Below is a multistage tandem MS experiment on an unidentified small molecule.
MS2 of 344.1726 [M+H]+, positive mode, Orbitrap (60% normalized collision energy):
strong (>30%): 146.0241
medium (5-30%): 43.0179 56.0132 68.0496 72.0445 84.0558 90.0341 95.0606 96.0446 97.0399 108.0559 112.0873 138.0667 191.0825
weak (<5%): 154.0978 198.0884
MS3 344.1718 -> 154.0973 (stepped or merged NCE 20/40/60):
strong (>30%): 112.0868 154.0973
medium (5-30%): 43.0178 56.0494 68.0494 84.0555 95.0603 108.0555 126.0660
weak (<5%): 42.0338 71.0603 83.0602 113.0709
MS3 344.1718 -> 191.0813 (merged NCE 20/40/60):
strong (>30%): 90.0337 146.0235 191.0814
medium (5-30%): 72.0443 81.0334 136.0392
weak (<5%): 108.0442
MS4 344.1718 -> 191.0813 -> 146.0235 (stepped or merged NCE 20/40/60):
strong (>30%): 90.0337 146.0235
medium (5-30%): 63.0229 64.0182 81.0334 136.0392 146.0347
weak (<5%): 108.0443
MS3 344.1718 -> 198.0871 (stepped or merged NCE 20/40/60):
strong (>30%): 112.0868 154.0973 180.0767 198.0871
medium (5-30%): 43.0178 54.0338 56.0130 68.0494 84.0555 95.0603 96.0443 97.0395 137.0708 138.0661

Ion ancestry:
C17H22N5O3+ -(C10H10N2O2)-> C7H12N3O+
C17H22N5O3+ -(C7H11N3O)-> C10H11N2O2+ -(C2H7N)-> C8H4NO2+
Anyone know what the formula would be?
C17H21N5O3
Q: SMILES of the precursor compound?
Cc1nc(C2CCN(C(=O)Nc3ccc(C(=O)N(C)C)cc3)C2)no1
